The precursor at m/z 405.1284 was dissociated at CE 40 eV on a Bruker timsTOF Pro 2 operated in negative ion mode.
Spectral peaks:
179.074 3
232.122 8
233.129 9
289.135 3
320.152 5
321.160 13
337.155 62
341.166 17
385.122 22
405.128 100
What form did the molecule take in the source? [M-H]-. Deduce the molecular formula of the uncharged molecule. C20H23FN2O4S. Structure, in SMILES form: Cc1ccc(S(=O)(=O)Nc2ccc(C(=O)N3CCC(CO)CC3)cc2)c(F)c1. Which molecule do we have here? 2-fluoro-N-{4-[4-(hydroxymethyl)piperidine-1-carbonyl]phenyl}-4-methylbenzene-1-sulfonamide.
